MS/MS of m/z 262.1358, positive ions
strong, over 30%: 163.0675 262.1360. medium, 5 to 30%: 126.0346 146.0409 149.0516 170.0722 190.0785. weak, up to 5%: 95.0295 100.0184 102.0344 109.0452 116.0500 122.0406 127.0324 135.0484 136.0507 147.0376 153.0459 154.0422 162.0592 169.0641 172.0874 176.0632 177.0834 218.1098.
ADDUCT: [M+H]+
NEUTRAL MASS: 261.1277
FORMULA: C14H16FN3O
NAME: 4-(2,2-dimethylmorpholin-4-yl)-5-fluoroquinazoline
SMILES: CC1(C)CN(c2ncnc3cccc(F)c23)CCO1
INSTRUMENT: Bruker timsTOF Pro 2
COLLISION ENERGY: stepped 20/40/60 eV
CCS: 153.9
